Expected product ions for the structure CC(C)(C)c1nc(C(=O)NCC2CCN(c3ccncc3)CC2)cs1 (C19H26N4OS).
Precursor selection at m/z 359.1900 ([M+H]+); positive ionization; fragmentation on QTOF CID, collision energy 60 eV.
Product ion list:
343.159:52.9 329.144:9.0 244.145:5.5 218.130:100.0 175.124:15.5 168.048:31.8 161.108:9.1 152.017:7.2 147.092:6.0 142.069:4.5 133.077:8.0 121.076:7.8 120.069:8.0 111.986:5.4 108.069:15.7 107.061:19.4 80.050:4.5 79.043:8.6
Collision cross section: 199.4
